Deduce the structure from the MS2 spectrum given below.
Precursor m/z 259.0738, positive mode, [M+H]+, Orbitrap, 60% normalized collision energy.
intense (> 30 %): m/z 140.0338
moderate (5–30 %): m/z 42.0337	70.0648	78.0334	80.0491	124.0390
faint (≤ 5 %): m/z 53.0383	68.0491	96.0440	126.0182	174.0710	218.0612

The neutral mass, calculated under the [M+H]+ assumption, is 259.0738 - 1.0073 = 258.0665 Da.
16 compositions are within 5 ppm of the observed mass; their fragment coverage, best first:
C10H14N2O4S -3.5 ppm, 100%
C8H16F2N2OS2 -2.7 ppm, 82%
C8H8F2N6O2 -4.5 ppm, 44%
C11H7FN6O -0.1 ppm, 38%
Flag: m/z 124.0390 has no C8H16F2N2OS2-derived formula; C10H14N2O4S gives C6H6NO2+.
Most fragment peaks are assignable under C10H14N2O4S, so it is kept (-3.5 ppm, RDBE 5).
Major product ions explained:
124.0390 C6H6NO2+, loss of C4H9NO2S
80.0491 C5H6N+, loss of C5H9NO4S
78.0334 C5H4N+, loss of C5H11NO4S
70.0648 C4H8N+, loss of C6H7NO4S; pyrrolinium (proline/pyrrolidine immonium)
53.0383 C4H5+, loss of C6H10N2O4S
42.0337 C2H4N+, loss of C8H11NO4S
Substructure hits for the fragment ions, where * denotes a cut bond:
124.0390 *c1cc(C(=O)O)n(C)c1
80.0491 *c1cc(*)n(C)c1
78.0334 *c1cc(*)n(C)c1
70.0648 *N1CCCC1
The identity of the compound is Cn1cc(S(=O)(=O)N2CCCC2)cc1C(=O)O, formula C10H14N2O4S.
